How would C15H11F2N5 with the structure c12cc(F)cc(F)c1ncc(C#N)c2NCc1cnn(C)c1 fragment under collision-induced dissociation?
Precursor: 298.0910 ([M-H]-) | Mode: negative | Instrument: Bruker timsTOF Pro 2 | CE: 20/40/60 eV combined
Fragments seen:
90.0107  0.14;
156.0133  0.03;
163.0178  0.04 C10HN3-;
164.0257  0.03 C10H2N3-;
169.0212  0.17 C10H2FN2-;
182.0160  0.17 C10HFN3-;
183.0237  0.24;
184.0315  0.12 C10H3FN3-;
189.0274  0.23 C10H3F2N2-;
202.0221  0.07 C10H2F2N3-;
203.0303  0.09;
204.0386  0.44 C10H4F2N3-;
298.0914  1.00 C15H10F2N5-
Ion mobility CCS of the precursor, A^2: 166.7
